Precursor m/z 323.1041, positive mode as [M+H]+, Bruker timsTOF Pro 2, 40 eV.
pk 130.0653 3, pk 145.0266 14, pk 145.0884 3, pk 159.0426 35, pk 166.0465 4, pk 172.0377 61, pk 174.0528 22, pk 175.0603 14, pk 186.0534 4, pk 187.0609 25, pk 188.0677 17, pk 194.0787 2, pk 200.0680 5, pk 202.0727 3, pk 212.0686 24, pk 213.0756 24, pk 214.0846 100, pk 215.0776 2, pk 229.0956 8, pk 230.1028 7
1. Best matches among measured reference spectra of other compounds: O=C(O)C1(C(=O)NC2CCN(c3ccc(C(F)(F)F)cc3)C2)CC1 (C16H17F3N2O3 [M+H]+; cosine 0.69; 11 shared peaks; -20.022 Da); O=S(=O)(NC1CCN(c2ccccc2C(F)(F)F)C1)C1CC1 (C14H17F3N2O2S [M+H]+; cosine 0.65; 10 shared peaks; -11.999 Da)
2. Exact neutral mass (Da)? 322.0963
3. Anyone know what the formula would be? C13H17F3N2O2S
4. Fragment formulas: 214.0846 C11H11F3N+; 212.0686 C11H9F3N+; 174.0528 C8H7F3N+; 172.0377 C8H5F3N+; 159.0426 C8H6F3+
5. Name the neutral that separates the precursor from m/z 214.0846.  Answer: C2H7NO2S
6. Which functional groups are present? aniline nitrogen, sulfonamide, benzene ring, pyrrolidine, trifluoromethyl
7. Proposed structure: CCS(=O)(=O)NC1CCN(c2ccc(C(F)(F)F)cc2)C1
